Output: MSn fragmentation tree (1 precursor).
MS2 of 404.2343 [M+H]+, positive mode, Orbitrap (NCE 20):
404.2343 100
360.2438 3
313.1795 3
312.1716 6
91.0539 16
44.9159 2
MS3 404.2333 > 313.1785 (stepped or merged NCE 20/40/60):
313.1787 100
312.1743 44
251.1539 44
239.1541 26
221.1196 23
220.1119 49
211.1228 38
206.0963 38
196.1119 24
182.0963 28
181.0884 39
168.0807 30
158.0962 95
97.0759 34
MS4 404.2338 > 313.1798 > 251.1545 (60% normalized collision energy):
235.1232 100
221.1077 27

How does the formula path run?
C25H30N3O2+ -(C7H7)-> C18H23N3O2+ -(CH4NO2)-> C17H19N2+
Which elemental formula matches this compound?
C25H29N3O2
Can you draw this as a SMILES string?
CN1CC(CNC(=O)OCc2ccccc2)CC2c3cccc4c3c(cn4C)CC21
Putative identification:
metergoline
